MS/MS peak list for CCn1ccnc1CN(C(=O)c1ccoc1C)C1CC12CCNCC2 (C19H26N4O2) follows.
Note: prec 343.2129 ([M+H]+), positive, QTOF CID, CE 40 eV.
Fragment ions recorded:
# over 30%
109.0286 [C6H5O2+]	109.0762 [C6H9N2+]
# 5 to 30%
81.0448 [C4H5N2+]
Ion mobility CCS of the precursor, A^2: 182.6
